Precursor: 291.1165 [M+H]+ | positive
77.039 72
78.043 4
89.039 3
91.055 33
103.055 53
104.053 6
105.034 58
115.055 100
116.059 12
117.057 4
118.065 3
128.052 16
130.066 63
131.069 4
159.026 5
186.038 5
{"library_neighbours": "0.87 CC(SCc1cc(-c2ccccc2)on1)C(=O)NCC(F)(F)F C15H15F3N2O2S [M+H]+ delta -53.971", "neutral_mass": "290.1089", "formula": "C15H18N2O2S", "groups": "amide; thioether; benzene ring", "smiles": "CCCNC(=O)CSCc1cc(-c2ccccc2)on1", "instrument": "Bruker timsTOF Pro 2", "collision_energy": "60 eV", "ccs": "171.0"}
